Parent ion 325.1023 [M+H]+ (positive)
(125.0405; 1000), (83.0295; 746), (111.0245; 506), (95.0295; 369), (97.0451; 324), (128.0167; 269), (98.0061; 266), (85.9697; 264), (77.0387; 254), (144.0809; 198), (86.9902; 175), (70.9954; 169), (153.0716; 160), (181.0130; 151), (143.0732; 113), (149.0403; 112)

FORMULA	C15H17FN2O3S
FRAGMENTS	125.0405 C7H6FO+, 111.0245 C6H4FO+, 97.0451 C6H6F+, 95.0295 C6H4F+, 83.0295 C5H4F+
DIAGNOSTIC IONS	77.0387 = phenyl
SMILES	Fc1ccccc1OC(CC)C(=O)NCc1nc(CO)cs1
INSTRUMENT	Bruker timsTOF Pro 2
COLLISION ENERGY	60 eV
CCS	173.5
